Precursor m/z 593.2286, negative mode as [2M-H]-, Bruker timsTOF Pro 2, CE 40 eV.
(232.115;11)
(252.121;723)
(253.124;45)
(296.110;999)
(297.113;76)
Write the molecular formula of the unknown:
C15H17F2NO3
Top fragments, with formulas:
296.110 C15H16F2NO3-; 252.121 C14H16F2NO-
Best-matching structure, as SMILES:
Cc1ccc(NC(=O)C2CCC(F)(F)CC2)cc1C(=O)O
